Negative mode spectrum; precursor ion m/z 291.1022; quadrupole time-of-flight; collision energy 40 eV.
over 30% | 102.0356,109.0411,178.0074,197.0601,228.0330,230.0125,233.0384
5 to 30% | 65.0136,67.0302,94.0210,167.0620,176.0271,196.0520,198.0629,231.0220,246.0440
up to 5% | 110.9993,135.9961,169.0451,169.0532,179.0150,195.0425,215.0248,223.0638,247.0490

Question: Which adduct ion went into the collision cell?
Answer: [M-H]-
Question: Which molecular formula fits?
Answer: C14H17ClN4O
Question: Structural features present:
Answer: amide; tertiary amine; benzene ring; pyrazole; aryl chloride
Question: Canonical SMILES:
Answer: c1(C(=O)NC(CN(C)C)c2ccc(Cl)cc2)cc[nH]n1
Question: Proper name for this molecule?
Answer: N-[1-(4-chlorophenyl)-2-(dimethylamino)ethyl]-1H-pyrazole-3-carboxamide
